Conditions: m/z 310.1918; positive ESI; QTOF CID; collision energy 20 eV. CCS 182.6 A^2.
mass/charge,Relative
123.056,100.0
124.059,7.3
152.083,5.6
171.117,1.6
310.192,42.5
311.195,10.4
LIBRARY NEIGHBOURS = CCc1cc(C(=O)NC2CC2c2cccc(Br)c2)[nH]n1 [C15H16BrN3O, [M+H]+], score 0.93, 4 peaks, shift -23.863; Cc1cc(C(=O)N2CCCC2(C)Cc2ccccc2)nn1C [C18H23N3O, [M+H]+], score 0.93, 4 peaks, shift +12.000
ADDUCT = [M+H]+
NEUTRAL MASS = 309.1841
CANDIDATE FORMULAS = C19H23N3O (+1.3 ppm), C16H24FN3O2 (-2.4 ppm), C15H29ClFNO2 (-8.3 ppm), C13H28ClN3O3 (+8.4 ppm); 16 CHNOPSFCl formulas within 10 ppm
FORMULA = C19H23N3O
SMILES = Cc1cccc(C2=CCN(C(=O)c3cnn(C)c3C)CC2)c1C
